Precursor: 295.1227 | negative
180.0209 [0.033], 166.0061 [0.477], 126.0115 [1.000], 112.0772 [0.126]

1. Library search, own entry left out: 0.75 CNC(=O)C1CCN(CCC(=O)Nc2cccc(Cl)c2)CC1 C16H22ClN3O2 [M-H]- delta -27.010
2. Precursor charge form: [M-H]-
3. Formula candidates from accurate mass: C15H21ClN2O2 (+2.8 ppm), C8H15F3N8O (-7.1 ppm), C12H21FO7 (+9.6 ppm); 29 CHNOPSFCl formulas within 10 ppm
4. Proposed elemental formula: C15H21ClN2O2
5. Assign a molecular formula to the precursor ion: C15H20ClN2O2-
6. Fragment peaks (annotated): 166.0061 C8H5ClNO-; 126.0115 C6H5ClN-; 112.0772 C6H10NO-
7. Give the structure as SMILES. O=C(CCN1CCC(CO)CC1)Nc1ccc(Cl)cc1
8. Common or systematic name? N-(4-chlorophenyl)-3-[4-(hydroxymethyl)piperidin-1-yl]propanamide
9. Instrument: Bruker timsTOF Pro 2
10. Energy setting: 60 eV
11. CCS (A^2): 176.1
